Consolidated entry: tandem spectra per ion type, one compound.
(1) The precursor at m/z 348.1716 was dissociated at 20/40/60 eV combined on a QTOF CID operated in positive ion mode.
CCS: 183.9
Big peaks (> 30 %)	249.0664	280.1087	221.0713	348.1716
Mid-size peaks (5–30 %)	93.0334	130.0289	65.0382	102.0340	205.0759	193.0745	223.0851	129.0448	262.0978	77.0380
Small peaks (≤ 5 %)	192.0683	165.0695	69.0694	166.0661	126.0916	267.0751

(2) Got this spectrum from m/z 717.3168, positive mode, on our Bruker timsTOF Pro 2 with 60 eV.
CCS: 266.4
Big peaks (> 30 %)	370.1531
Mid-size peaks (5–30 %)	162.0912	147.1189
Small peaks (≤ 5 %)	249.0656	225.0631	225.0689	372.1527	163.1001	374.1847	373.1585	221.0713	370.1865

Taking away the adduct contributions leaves 347.1643 from 348.1716 as [M+H]+; 347.1638 from 717.3168 as [2M+Na]+.
Anyone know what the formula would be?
C21H21N3O2
What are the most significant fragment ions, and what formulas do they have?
from the [M+H]+ precursor, 280.1087 C16H14N3O2+; 249.0664 C15H9N2O2+; 221.0713 C14H9N2O+; 130.0289 C8H4NO+; 93.0334 C6H5O+
Which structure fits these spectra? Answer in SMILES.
c1(=O)c2ccccc2c(C(=O)N(C)C2CCCC2)nn1-c1ccccc1
